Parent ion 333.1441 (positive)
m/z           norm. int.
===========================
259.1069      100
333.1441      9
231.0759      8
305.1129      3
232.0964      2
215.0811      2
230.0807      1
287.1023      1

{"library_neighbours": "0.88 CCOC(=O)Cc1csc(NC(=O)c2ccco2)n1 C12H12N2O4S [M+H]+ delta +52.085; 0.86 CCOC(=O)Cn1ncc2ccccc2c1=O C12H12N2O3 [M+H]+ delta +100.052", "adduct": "[M+H]+", "neutral_mass": "332.1372", "formula": "C17H20N2O5", "rdbe": "9", "smiles": "CCOC(=O)C(CC)c1cc2n(c(=O)c1C#N)CCC21OCCO1", "instrument": "Orbitrap ID-X", "collision_energy": "NCE 30%"}
